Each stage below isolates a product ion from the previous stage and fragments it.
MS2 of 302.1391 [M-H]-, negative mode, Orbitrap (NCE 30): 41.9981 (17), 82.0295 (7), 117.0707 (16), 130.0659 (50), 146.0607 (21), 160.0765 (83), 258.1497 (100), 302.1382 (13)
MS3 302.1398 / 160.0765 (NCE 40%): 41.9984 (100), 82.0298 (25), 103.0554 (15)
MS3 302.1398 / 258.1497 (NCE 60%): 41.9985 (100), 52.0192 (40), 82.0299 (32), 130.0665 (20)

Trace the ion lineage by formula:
C17H20NO4-, minus C7H10O3 gives C10H10NO-
C17H20NO4-, minus CO2 gives C16H20NO2-
- Write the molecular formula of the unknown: C17H21NO4
- Give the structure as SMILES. O=C1OC(C(=O)NCC2(O)CCCCC2)Cc2ccccc21
